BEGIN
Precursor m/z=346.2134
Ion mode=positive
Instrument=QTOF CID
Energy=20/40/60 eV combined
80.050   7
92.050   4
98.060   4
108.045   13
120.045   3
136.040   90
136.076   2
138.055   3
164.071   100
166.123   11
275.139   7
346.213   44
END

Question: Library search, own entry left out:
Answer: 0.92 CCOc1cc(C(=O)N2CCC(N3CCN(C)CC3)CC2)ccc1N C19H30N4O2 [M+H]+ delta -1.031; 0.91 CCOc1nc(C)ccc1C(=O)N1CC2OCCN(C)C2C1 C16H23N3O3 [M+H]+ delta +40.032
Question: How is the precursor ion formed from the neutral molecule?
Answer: [M+H]+
Question: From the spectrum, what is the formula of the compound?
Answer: C19H27N3O3
Question: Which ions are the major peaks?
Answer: 275.139 C15H19N2O3+; 166.123 C10H16NO+; 164.071 C9H10NO2+; 136.040 C7H6NO2+; 108.045 C6H6NO+
Question: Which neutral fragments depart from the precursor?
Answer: C4H9N (pyrrolidine) to 275.139
Question: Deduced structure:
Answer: CCOc1nc(C)ccc1C(=O)NC1CCC(C(=O)N2CCCC2)C1
